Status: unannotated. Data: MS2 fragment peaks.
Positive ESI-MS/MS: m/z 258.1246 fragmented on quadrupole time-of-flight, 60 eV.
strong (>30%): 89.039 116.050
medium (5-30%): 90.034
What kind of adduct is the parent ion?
[M+H]+
Give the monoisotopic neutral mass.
257.1164
Give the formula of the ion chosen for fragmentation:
C14H16N3O2+
Assigned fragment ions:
116.050 C8H6N+, 89.039 C7H5+
Identify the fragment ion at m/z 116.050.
C8H6N+
What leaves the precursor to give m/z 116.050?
C6H10N2O2
Anyone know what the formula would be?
C14H15N3O2
What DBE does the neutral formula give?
9
Which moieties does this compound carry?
nitrile; benzene ring
Inferred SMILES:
CC(C)(C)c1noc(=O)n1Cc1cccc(C#N)c1
What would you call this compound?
3-[(3-tert-butyl-5-oxo-4,5-dihydro-1,2,4-oxadiazol-4-yl)methyl]benzonitrile
